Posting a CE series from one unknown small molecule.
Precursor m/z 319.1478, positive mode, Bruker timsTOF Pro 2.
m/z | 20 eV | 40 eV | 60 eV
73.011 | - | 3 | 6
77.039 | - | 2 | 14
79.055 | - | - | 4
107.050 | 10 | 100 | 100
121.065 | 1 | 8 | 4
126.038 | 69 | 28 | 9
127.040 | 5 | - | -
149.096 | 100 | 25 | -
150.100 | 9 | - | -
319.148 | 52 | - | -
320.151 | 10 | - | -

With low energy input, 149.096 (C10H13O+) is the prominent product ion; with high energy input, 107.050 (C7H7O+) is.
Question: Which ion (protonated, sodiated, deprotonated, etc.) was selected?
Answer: [M+H]+
Question: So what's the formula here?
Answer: C17H22N2O2S
Question: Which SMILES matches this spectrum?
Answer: Cc1cnc(C(C)NC(=O)C(C)(C)Cc2ccc(O)cc2)s1
